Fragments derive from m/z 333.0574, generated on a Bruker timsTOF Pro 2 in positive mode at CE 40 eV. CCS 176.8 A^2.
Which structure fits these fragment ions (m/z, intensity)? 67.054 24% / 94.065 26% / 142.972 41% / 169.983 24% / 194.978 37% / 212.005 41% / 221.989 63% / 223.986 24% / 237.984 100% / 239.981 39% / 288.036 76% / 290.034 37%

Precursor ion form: [M+H]+. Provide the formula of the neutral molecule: C15H13ClN4OS. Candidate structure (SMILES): N#CC1(C(=O)Nc2nsc(-c3ccccc3Cl)n2)CCCC1.
